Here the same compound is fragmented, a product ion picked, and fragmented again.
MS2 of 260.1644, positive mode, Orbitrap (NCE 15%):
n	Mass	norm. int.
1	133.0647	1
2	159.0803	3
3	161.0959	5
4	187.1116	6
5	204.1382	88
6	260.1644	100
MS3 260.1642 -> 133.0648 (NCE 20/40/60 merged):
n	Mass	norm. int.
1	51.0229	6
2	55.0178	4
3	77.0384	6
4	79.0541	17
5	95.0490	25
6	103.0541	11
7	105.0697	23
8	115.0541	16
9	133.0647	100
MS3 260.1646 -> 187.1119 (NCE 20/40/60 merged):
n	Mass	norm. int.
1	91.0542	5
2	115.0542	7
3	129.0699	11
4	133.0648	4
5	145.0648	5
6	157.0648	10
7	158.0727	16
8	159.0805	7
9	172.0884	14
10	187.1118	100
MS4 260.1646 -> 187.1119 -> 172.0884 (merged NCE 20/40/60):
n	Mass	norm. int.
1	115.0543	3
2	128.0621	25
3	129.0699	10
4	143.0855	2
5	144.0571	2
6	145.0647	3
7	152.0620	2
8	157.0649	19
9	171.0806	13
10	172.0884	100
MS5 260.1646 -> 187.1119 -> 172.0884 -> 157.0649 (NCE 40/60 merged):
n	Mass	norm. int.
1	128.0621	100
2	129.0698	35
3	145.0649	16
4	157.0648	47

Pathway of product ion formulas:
C16H22NO2+ -(C7H13NO)-> C9H9O+
C16H22NO2+ -(C3H7NO)-> C13H15O+ -(CH3)-> C12H12O+ -(CH3)-> C11H9O+
{"adduct": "[M+H]+", "formula": "C16H21NO2", "name": "Ramelteon", "smiles": "CCC(=O)NCCC1CCc2ccc3c(c21)CCO3"}
